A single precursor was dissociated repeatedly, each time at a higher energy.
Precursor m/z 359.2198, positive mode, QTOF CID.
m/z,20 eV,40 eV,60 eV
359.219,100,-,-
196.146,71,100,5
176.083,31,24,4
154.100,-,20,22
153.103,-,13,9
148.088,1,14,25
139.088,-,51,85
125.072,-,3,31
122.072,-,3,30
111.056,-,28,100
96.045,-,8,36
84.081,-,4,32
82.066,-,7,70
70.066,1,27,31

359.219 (C18H27N6O2+) rules the low-energy spectrum, and 111.056 (C5H7N2O+) rules the high-energy one.
In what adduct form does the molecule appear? [M+H]+. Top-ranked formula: C18H26N6O2. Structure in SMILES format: Cc1c(-c2cc(CN3CCC4C(C3)NC(=O)N4C(C)C)on2)cnn1C.
